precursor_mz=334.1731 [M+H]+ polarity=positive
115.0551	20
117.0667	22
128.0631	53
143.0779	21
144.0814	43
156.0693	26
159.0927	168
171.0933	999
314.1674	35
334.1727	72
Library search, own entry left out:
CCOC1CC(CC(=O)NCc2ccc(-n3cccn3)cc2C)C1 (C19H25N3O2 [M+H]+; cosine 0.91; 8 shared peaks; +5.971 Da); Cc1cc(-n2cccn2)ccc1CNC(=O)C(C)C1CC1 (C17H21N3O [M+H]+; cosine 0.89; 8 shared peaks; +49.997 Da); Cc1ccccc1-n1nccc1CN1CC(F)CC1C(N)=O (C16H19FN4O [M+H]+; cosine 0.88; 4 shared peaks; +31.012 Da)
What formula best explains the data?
C18H21F2N3O
Write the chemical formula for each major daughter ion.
314.1674 C18H21FN3O+, 144.0814 C7H11FNO+
Functional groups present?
amide, benzene ring, pyrazole
Structure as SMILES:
Cc1cc(-n2cccn2)ccc1CNC(=O)CC1CCC(F)(F)C1
MS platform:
Bruker timsTOF Pro 2
Energy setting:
stepped 20/40/60 eV
Collision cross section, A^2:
170.1
